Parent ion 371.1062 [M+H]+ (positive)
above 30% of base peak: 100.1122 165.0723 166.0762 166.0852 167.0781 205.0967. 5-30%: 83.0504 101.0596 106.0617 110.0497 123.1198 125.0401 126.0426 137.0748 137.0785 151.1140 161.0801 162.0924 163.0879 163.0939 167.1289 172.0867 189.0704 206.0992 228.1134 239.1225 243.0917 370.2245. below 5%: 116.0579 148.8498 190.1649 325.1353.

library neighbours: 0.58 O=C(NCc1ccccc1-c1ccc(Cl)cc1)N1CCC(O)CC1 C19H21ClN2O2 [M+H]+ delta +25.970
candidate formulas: C19H18N2O4S (+0.5 ppm), C15H21ClF2O6 (-1.5 ppm), C13H20ClF5O4 (+5.1 ppm); 138 CHNOPSFCl formulas within 10 ppm
formula: C19H18N2O4S
fragments: 243.0917 C17H11N2+; 166.0852 C9H12NO2+; 163.0879 C9H11N2O+
groups: amide, aniline nitrogen, sulfonamide, benzene ring, furan
smiles: CC(NC(=O)CCN1c2cccc3cccc(c23)S1(=O)=O)c1ccco1
instrument: Bruker timsTOF Pro 2
collision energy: 20/40/60 eV combined
ccs: 192.5
